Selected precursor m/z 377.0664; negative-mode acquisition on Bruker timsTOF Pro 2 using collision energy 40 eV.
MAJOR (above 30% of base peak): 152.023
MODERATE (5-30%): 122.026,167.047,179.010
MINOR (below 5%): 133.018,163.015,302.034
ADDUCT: [M-H]-
NEUTRAL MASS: 378.0731
FORMULA: C16H15ClN4O5
SMILES: COc1cc([N+](=O)[O-])ccc1NC(=O)CNc1ccc(Cl)c(C(N)=O)c1
